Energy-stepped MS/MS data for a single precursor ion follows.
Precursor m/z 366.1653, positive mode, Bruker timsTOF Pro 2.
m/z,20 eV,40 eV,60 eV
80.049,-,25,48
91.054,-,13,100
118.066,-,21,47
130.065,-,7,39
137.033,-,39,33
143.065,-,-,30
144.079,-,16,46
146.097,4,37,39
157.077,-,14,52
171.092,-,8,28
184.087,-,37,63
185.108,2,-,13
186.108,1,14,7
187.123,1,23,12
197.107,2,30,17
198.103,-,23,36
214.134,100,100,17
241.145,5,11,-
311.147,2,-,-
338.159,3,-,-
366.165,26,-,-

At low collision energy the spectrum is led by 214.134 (C13H16N3+); at high energy, 91.054 (C7H7+) takes over.
ADDUCT: [M+H]+
FRAGMENTS: 214.134 C13H16N3+; 198.103 C12H12N3+; 197.107 C13H13N2+; 187.123 C12H15N2+; 185.108 C12H13N2+; 184.087 C11H10N3+; 171.092 C11H11N2+; 157.077 C10H9N2+
FORMULA: C16H18F3N7
SMILES: CCc1c(NCc2nnnn2CC(F)(F)F)cnn1-c1ccccc1C
